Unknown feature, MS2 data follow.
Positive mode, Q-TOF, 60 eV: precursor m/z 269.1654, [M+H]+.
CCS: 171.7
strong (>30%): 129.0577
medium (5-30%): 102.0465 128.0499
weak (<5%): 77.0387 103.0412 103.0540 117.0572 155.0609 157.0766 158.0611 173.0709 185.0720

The [M+H]+ assignment implies a neutral mass of 269.1654 - 1.0073 = 268.1581 Da.
13 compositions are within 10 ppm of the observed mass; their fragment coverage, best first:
C17H20N2O +2.1 ppm, 100%
C10H17FN8 +7.8 ppm, 88%
C14H21FN2O2 -2.2 ppm, 16%
C7H18F2N8O +3.6 ppm, 16%
C15H25O2P -4.1 ppm, 16%
The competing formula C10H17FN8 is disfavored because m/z 158.0611, explained by C17H20N2O as C10H8NO+, is not a subformula ion of it.
Fragment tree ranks C17H20N2O first (+2.1 ppm, RDBE 9).
So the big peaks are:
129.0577 C9H7N+, loss of C8H14NO
128.0499 C9H6N+, loss of C8H15NO
Candidate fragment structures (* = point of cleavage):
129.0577 *c1cccc2cnccc12
128.0499 *c1cccc2cnccc12
What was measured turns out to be CC(C)(CNC(=O)c1cccc2cnccc12)C1CC1, i.e. C17H20N2O.
